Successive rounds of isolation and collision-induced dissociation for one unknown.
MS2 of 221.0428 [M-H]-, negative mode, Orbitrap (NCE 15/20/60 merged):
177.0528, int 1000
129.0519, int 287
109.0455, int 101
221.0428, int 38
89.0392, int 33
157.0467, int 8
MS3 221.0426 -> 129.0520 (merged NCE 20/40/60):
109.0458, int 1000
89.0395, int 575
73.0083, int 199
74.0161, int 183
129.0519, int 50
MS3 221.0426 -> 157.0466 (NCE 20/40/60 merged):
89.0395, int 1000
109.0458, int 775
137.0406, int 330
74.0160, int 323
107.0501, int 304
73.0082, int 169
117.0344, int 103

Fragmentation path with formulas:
C9H8F3O3- -(C2HFO3)-> C7H7F2-
C9H8F3O3- -(CHFO2)-> C8H7F2O-
1. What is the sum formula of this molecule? C9H9F3O3
2. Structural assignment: CC(C)c1occ(C(F)(F)F)c1C(=O)O
3. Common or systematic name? 2-(propan-2-yl)-4-(trifluoromethyl)furan-3-carboxylic acid
